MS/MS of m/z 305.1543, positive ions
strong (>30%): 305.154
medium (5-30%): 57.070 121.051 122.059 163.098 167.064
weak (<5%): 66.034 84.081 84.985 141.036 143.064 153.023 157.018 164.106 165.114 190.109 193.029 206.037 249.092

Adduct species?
[M+H]+
What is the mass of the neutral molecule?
304.1470
Candidate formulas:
C14H20N6S (0.0 ppm), C15H26Cl2N2 (-0.9 ppm), C9H23F2N4O3P (-1.8 ppm), C11H18F2N6O2 (+3.6 ppm); 15 CHNOPSFCl formulas within 5 ppm
What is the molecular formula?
C14H20N6S
Anyone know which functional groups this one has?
pyrazole
Resolved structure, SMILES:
CC(C)Cc1cc(-c2nn3c(C(C)(C)C)nnc3s2)n[nH]1
MS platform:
Orbitrap ID-X
CE:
stepped or merged NCE 20/60
